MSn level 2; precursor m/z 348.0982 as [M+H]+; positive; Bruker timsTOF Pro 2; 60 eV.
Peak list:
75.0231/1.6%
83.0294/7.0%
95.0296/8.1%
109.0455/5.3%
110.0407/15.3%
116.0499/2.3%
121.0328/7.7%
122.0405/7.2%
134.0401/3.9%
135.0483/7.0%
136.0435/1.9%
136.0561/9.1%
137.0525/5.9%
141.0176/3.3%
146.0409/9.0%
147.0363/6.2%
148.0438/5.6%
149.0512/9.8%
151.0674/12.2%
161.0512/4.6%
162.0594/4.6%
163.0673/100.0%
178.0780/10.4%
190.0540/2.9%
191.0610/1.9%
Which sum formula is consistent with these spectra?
C17H15F2N3OS
Resolved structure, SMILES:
Cn1c(CNC(=O)CSc2ccc(F)cc2)nc2cc(F)ccc21
